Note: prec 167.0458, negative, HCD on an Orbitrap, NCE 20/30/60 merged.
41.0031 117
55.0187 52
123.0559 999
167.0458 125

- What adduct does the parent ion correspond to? [M-H]-
- Based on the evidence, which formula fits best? C7H8N2O3
- Determine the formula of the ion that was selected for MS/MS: C7H7N2O3-
- Calc. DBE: 5
- SMILES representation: c1(=O)[nH]nc(C)c(C)c1C(=O)O
